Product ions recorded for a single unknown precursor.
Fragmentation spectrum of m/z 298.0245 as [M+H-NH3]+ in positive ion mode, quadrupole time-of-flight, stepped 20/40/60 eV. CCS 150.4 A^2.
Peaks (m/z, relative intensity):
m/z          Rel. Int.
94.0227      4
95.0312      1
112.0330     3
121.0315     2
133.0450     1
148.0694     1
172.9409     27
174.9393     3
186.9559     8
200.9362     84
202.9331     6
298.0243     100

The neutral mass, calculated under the [M+H-NH3]+ assumption, is 298.0245 + 16.0193 = 314.0438 Da.
Allowing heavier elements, C13H16BrFN2O fits at +2.4 ppm (RDBE 6).
Assign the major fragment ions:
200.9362 C7H3BrFO+, loss of C6H11N
172.9409 C6H3BrF+, loss of C7H11NO
94.0227 C6H3F+, loss of C7H11BrNO
Matched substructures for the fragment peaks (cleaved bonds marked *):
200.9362 *C(=O)c1ccc(F)cc1Br
172.9409 *c1ccc(F)cc1Br
94.0227 *c1ccc(F)cc1*
Verdict: O=C(c1ccc(F)cc1Br)N1CCCCC1CN (formula C13H16BrFN2O).
